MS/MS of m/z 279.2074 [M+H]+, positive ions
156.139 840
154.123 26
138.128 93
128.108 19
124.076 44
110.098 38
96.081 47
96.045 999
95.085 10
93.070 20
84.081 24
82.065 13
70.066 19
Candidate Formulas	C16H26N2O2 (+2.5 ppm), C15H31ClO2 (-4.1 ppm), C11H27ClN6 (+5.6 ppm); 8 CHNOPSFCl formulas within 10 ppm
Formula	C16H26N2O2
Fragments	156.139 C9H18NO+; 138.128 C9H16N+; 124.076 C7H10NO+; 110.098 C7H12N+; 96.081 C6H10N+; 96.045 C5H6NO+
Diagnostic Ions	84.081 = tetrahydropyridinium (piperidine type)
Smiles	CCc1noc(C)c1CN1CCCC2(CCCCO2)C1
Instrument	Bruker timsTOF Pro 2
Collision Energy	40 eV
Ccs	165.7
